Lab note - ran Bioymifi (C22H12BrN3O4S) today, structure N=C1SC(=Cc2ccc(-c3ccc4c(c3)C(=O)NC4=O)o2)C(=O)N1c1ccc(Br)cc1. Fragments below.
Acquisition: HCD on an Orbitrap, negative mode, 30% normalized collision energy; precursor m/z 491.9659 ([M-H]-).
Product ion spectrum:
mass,RelativeIntensity
57.9752,23
194.9558,100
268.0074,7
491.9632,8
